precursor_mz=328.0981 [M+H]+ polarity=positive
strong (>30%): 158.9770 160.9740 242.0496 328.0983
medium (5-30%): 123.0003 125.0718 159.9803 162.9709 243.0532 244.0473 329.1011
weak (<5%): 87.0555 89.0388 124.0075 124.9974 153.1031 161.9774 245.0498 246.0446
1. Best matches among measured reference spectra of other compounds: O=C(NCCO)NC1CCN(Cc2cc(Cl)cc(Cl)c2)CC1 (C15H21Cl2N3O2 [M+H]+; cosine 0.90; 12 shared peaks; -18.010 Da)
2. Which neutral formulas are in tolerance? C15H19Cl2N3O (+0.9 ppm), C10H21N3O5S2 (-4.4 ppm), C10H19ClFN5O2S (-7.3 ppm), C7H15F5N5O2P (+7.6 ppm), C12H23Cl2N3OS (-9.4 ppm); 67 CHNOPSFCl formulas within 10 ppm
3. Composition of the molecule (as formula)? C15H19Cl2N3O
4. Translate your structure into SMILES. O=C1NCCN1C1CCN(Cc2cc(Cl)cc(Cl)c2)CC1
5. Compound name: 1-{1-[(3,5-dichlorophenyl)methyl]piperidin-4-yl}imidazolidin-2-one
6. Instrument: Bruker timsTOF Pro 2
7. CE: 20/40/60 eV combined
8. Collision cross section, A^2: 174.2
